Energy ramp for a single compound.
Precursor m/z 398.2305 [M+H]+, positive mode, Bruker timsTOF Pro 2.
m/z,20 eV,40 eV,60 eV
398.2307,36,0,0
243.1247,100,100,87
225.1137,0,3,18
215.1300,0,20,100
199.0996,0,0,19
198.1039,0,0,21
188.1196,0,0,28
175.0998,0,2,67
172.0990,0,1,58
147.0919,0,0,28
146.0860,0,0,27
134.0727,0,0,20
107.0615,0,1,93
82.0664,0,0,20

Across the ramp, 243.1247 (C13H15N4O+) is the base peak at the low end and 215.1300 (C12H15N4+) at the high end.
{"formula": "C20H27N7O2", "smiles": "Cc1cc(C)nc(-n2cc(C(=O)N3CCC4C(C3)NC(=O)N4C)c(C(C)C)n2)n1"}
